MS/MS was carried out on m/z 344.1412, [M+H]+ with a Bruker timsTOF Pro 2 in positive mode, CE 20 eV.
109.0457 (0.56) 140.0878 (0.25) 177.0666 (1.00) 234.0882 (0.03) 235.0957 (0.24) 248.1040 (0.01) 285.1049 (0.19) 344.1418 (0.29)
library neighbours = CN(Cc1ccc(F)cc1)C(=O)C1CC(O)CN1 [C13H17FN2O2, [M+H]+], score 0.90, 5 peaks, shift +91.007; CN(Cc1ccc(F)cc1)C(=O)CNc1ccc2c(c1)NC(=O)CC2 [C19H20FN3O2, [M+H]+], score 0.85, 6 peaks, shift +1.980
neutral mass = 343.1332
formula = C18H18FN3O3
fragments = 235.0957 C11H13N3O3+; 140.0878 C8H11FN+; 109.0457 C7H6F+
smiles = CN(Cc1ccc(F)cc1)C(=O)CNc1ccc2oc(=O)n(C)c2c1
